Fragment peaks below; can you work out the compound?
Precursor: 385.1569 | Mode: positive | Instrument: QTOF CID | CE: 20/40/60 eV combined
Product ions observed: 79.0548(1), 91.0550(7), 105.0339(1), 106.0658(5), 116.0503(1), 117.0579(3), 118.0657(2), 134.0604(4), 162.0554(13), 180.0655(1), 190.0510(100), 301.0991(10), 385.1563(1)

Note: [M+H]+ assumed; M = 385.1569 - 1.0073 = 384.1496 Da.
Taking C21H21FN2O4 from the 113 candidates at 10 ppm (+2.8 ppm error, RDBE 12).
What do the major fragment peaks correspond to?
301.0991 C16H14FN2O3+, loss of C5H8O
162.0554 C9H8NO2+, loss of C12H14FNO2
134.0604 C8H8NO+, loss of C13H14FNO3
Annotated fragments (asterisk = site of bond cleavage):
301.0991 *N(C(=O)c1cccc(N2CCOC2=O)c1)c1cccc(F)c1
162.0554 *c1cccc(N2CCOC2=O)c1
Best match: c1ccc(C(=O)N(c2cccc(F)c2)C2CCOCC2)cc1N1CCOC1=O [C21H21FN2O4]
